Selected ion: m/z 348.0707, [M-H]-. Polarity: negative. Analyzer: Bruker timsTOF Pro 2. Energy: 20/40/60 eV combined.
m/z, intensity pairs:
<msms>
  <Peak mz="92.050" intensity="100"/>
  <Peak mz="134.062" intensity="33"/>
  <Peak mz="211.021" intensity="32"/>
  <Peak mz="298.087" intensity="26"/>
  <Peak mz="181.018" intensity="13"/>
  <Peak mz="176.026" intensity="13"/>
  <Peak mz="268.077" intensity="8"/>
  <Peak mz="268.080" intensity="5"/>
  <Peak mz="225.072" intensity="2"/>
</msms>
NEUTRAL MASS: 349.0784
FORMULA: C17H16FNO4S
RDBE: 10
SMILES: O=C(CS(=O)Cc1cc(F)cc2c1OCOC2)Nc1ccccc1
